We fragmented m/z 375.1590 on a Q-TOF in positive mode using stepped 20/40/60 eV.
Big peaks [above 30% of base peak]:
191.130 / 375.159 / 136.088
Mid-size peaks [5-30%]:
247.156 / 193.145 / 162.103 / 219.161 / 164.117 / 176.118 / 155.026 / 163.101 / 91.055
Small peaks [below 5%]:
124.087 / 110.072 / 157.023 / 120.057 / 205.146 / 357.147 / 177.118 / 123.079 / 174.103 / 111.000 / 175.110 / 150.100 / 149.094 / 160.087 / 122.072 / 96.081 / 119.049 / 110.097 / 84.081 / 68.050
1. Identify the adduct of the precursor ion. [M+H]+
2. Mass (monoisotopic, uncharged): 374.1510
3. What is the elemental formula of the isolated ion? C19H24ClN4O2+
4. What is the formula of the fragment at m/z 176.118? C10H14N3+
5. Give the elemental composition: C19H23ClN4O2
6. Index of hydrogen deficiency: 10
7. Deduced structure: CC(Oc1ccccc1Cl)C(=O)N1CCCC(c2n[nH]c(C3CC3)n2)C1
8. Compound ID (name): 2-(2-chlorophenoxy)-1-[3-(5-cyclopropyl-1H-1,2,4-triazol-3-yl)piperidin-1-yl]propan-1-one
